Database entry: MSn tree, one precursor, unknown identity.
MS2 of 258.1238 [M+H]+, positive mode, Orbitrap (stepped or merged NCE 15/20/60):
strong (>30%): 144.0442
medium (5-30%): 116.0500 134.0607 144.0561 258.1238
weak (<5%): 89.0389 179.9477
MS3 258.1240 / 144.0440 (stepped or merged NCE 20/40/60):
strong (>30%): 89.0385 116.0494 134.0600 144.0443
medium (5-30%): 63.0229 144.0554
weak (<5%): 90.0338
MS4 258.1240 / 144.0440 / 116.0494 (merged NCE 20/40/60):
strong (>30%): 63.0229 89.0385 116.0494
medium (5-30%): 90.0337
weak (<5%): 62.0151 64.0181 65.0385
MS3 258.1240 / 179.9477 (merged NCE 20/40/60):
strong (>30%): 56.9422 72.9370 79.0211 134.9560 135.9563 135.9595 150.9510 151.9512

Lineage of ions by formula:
C14H16N3O2+, minus C5H10N2O gives C9H6NO+, minus CO gives C8H6N+
Deduce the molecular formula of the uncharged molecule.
C14H15N3O2
Common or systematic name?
4-(1H-indole-6-carbonyl)-1,4-diazepan-2-one
Proposed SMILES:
O=C1CN(C(=O)c2ccc3cc[nH]c3c2)CCCN1
